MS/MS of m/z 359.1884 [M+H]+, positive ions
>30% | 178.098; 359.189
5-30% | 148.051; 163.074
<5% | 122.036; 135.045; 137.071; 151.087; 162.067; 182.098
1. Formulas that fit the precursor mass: C20H27N2O2P (+0.3 ppm), C19H23FN4O2 (+1.7 ppm), C14H26N6O3S (+6.7 ppm); 62 CHNOPSFCl formulas within 10 ppm
2. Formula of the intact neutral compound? C19H23FN4O2
3. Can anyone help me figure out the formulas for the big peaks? 182.098 C10H13FNO+, 178.098 C9H12N3O+, 162.067 C8H8N3O+, 148.051 C7H6N3O+
4. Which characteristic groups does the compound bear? urea; benzene ring; morpholine; pyrimidine; aryl fluoride
5. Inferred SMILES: CC(C)(C)c1ncc(NC(=O)N2CCOC(c3cccc(F)c3)C2)cn1
6. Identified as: N-(2-tert-butylpyrimidin-5-yl)-2-(3-fluorophenyl)morpholine-4-carboxamide
7. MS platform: Bruker timsTOF Pro 2
8. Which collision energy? stepped 20/40/60 eV
9. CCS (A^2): 195.3
